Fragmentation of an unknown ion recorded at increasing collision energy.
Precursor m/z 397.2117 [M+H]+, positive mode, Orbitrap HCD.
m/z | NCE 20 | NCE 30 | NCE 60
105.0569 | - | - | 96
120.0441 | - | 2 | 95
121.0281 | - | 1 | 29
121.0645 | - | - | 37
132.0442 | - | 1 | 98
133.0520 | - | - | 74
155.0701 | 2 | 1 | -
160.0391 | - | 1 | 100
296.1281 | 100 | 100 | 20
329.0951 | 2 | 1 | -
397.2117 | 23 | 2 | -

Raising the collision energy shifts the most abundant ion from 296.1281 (C18H18NO3+) to 160.0391 (C9H6NO2+).
Fragment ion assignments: 296.1281 C18H18NO3+, 160.0391 C9H6NO2+, 133.0520 C8H7NO+, 132.0442 C8H6NO+, 121.0645 C8H9O+, 120.0441 C7H6NO+, 105.0569 C7H7N+
What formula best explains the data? C23H28N2O4
Annotation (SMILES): CC(C)c1ccccc1OCC(=O)Nc1ccc(C(=O)NCC2CCCO2)cc1
